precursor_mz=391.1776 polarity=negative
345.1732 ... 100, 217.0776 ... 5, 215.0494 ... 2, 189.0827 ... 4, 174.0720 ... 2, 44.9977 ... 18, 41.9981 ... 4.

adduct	[M+HCOO]-
formula	C18H23FN4O2
diagnostic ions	41.9981 = cyanate
groups	alcohol, urea, benzene ring, piperidine, pyrazole, aryl fluoride
smiles	CCCc1c(NC(=O)N2CCC(O)CC2)cnn1-c1cccc(F)c1
instrument	Orbitrap ID-X
collision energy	NCE 15/20/60 merged
